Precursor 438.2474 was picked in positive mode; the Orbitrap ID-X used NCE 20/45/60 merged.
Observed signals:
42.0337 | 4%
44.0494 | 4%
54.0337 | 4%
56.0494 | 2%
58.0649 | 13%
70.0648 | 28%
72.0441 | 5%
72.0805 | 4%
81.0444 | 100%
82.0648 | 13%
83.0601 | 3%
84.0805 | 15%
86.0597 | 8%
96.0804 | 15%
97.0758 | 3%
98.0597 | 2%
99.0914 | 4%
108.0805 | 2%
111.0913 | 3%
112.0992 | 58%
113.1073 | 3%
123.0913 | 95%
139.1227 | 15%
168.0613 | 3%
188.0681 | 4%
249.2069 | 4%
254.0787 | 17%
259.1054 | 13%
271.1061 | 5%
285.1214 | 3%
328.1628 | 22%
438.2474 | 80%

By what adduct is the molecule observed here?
[M+H]+
If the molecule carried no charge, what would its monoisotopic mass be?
437.2402
What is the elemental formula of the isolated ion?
C22H31F3N5O+
Main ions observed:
328.1628 C16H21F3N3O+; 123.0913 C7H11N2+; 112.0992 C6H12N2+; 81.0444 C4H5N2+; 70.0648 C4H8N+
Identify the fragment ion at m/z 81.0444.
C4H5N2+
Product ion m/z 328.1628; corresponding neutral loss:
C6H10N2
Which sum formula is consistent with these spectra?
C22H30F3N5O
Sum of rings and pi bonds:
9
Please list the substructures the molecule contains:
amide, tertiary amine, benzene ring, imidazole, trifluoromethyl
Give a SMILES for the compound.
CC(C(=O)Nc1ccccc1C(F)(F)F)N1CCCN(Cc2nccn2C(C)C)CC1
